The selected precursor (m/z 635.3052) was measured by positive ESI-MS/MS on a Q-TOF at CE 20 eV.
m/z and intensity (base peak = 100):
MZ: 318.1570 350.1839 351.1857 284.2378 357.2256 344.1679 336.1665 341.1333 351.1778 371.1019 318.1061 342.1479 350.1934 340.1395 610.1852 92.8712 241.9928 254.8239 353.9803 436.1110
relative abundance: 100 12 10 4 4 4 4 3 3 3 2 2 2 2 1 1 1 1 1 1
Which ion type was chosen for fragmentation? [2M+H]+. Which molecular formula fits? C15H19N5O3. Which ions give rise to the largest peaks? 318.1570 C15H20N5O3+. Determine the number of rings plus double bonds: 9.
